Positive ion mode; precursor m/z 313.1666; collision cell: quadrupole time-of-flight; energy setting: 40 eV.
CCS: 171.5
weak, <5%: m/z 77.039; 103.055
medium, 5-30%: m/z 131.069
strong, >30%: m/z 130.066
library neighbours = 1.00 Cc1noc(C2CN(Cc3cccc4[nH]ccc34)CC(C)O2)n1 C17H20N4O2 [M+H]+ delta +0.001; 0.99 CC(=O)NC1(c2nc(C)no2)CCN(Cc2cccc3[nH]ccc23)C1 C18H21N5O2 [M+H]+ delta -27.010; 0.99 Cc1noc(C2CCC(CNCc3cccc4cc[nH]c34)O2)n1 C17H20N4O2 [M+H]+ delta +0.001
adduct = [M+H]+
candidate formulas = C17H20N4O2 (+2.2 ppm), C14H24ClF3N2 (+4.2 ppm), C15H30Cl2O2 (-9.5 ppm); 31 CHNOPSFCl formulas within 10 ppm
formula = C17H20N4O2
fragments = 130.066 C9H8N+
groups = secondary amine, benzene ring, indole
smiles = Cc1noc(C2CCC(CNCc3cccc4[nH]ccc34)O2)n1
